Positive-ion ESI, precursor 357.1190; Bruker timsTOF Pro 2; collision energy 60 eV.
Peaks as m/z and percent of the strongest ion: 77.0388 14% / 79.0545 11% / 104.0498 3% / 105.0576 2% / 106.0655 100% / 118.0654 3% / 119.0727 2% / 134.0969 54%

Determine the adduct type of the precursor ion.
[M+H]+
Neutral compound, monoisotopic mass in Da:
356.1107
Write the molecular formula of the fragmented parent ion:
C18H18FN4OS+
Main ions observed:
134.0969 C9H12N+, 106.0655 C7H8N+, 77.0388 C6H5+
How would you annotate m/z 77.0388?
C6H5+
Single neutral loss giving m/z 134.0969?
C9H6FN3OS
Diagnostic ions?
77.0388 = phenyl
Chemical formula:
C18H17FN4OS
What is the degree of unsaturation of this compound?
12
Identify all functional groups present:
amide, aniline nitrogen, benzene ring, aryl fluoride
Output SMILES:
n1nc(C(=O)Nc2ccc(F)cc2)sc1CN(CC)c1ccccc1
Best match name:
5-{[ethyl(phenyl)amino]methyl}-N-(4-fluorophenyl)-1,3,4-thiadiazole-2-carboxamide
